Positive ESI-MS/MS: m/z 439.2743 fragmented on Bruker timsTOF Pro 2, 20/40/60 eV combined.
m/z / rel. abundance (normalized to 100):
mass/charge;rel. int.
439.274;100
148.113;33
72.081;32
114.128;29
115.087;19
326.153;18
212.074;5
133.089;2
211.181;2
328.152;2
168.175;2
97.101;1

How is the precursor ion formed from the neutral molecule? [M+H]+
Monoisotopic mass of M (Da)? 438.2665
Ion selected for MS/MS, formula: C22H39N4O3S+
Exercise: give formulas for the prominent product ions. 148.113 C10H14N+; 114.128 C7H16N+; 72.081 C4H10N+
Fragment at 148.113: C10H14N+
The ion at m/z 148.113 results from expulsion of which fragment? C12H25N3O3S
Neutral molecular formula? C22H38N4O3S
Total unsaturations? 6
Contained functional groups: tertiary amine; sulfonamide; urea; benzene ring; piperidine
Structure, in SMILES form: C(NC(=O)NC(C)c1ccc(S(=O)(=O)N(C)C)cc1)C(C)(C)N1CC(C)CC(C)C1
